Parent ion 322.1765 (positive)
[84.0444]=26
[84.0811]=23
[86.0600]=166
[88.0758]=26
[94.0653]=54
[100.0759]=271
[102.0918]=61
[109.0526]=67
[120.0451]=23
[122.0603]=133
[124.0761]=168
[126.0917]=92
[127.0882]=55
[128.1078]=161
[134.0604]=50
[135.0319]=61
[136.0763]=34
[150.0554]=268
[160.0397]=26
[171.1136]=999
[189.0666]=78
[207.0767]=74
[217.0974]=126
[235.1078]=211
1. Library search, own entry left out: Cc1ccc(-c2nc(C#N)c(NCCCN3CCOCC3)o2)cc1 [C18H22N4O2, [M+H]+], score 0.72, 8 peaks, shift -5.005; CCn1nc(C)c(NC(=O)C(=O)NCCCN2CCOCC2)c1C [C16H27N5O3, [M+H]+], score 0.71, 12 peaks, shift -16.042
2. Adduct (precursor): [M+H]+
3. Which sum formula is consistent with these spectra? C16H23N3O4
4. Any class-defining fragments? 100.0759 = methylene-morpholinium
5. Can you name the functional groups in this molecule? amide; methoxy; tertiary amine; benzene ring; morpholine
6. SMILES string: COc1ccccc1NC(=O)C(=O)NCCCN1CCOCC1
7. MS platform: Bruker timsTOF Pro 2
8. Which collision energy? 40 eV
9. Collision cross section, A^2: 178.8
